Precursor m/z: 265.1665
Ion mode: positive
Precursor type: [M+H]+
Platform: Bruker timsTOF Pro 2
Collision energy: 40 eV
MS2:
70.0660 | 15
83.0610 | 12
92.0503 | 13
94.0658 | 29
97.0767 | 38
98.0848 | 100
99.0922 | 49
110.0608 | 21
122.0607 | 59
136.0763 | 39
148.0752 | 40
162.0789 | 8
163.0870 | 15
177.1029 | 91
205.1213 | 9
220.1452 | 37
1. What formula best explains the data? C13H20N4O2
2. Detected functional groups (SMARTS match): amide, methoxy, tertiary amine, pyridine, piperazine
3. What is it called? 2-{4-[(2-methoxypyridin-4-yl)methyl]piperazin-1-yl}acetamide
4. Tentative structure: COc1cc(CN2CCN(CC(N)=O)CC2)ccn1
